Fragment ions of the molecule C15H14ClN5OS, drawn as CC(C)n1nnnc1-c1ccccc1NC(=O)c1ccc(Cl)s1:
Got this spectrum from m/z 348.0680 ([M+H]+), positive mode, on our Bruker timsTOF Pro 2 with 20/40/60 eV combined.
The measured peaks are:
mz	I(rel)
72.985	7
116.957	6
144.952	100
263.005	2
306.022	3
348.069	4
